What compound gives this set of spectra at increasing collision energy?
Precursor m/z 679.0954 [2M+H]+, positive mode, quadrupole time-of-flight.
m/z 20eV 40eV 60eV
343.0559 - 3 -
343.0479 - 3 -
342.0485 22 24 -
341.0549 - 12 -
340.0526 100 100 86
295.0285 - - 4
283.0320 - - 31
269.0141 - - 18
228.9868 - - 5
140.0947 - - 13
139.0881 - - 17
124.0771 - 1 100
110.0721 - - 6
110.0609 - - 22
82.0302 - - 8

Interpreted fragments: 139.0881 C7H11N2O+; 124.0771 C7H10NO+; 110.0609 C6H8NO+. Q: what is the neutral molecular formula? C14H14ClN3O3S. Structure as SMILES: N#Cc1c(Cl)cccc1S(=O)(=O)N1CCCC2C(=O)NCC21.
